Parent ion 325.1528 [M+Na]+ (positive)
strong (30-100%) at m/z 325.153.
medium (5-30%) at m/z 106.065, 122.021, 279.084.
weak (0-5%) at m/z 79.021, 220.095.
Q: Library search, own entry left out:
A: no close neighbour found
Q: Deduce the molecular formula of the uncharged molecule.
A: C17H22N2O3
Q: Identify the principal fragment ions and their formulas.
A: 220.095 C10H15NNaO3+, 122.021 C4H5NNaO2+, 106.065 C7H8N+
Q: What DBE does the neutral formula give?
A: 8
Q: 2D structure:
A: CCCCCC(=O)N(CN1C(=O)CCC1=O)c1ccccc1
Q: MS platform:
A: Orbitrap ID-X
Q: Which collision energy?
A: stepped or merged NCE 20/30/60
